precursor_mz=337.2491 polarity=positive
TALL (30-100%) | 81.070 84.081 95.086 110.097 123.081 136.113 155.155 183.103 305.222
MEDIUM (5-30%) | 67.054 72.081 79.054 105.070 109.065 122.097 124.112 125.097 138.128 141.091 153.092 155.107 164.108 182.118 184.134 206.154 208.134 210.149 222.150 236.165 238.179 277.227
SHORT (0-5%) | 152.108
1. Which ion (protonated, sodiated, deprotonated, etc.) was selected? [M+H]+
2. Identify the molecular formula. C19H32N2O3
3. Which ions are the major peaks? 136.113 C9H14N+; 95.086 C7H11+; 81.070 C6H9+
4. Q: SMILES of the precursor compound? C1CCC(CC(=O)OC)(CC(=O)N2CCC(N3CCCC3)CC2)C1
5. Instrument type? Bruker timsTOF Pro 2
6. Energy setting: 40 eV
7. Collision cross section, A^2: 177.4
